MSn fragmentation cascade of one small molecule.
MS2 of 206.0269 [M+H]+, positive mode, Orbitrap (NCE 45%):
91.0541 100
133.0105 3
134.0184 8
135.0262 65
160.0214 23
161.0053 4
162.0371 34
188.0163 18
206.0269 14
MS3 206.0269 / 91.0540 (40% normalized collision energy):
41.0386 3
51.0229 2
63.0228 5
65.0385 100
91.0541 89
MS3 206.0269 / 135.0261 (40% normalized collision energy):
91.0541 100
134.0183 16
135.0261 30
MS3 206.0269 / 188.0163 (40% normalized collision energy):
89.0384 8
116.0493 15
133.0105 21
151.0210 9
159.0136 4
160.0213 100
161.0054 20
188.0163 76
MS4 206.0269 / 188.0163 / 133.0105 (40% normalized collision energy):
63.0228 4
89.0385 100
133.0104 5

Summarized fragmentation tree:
C10H8NO2S+, minus H2O gives C10H6NOS+, minus C2HNO gives C8H5S+
{"formula": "C10H7NO2S", "smiles": "C(=O)(O)c1cccc(-c2cscn2)c1", "name": "3-(1,3-thiazol-4-yl)benzoic acid"}
